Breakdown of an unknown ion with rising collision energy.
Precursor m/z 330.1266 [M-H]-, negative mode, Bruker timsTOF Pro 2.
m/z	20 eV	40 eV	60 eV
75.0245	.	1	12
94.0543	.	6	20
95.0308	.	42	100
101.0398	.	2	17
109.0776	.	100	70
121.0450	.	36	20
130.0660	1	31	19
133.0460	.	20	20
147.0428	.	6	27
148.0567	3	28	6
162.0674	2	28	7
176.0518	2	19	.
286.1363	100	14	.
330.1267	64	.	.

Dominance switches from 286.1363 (C16H17FN3O-) to 95.0308 (C6H4F-) across the collision energy range.
{"fragments": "286.1363 C16H17FN3O-, 176.0518 C10H7FNO-, 162.0674 C8H8N3O-, 148.0567 C9H7FN-, 133.0460 C9H6F-, 130.0660 C9H8N-, 121.0450 C8H6F-, 109.0776 C6H9N2-", "formula": "C17H18FN3O3", "name": "5-fluoro-2-(1,3,5-trimethyl-1H-pyrazole-4-carbonyl)-1,2,3,4-tetrahydroisoquinoline-8-carboxylic acid", "smiles": "Cc1nn(C)c(C)c1C(=O)N1CCc2c(F)ccc(C(=O)O)c2C1"}
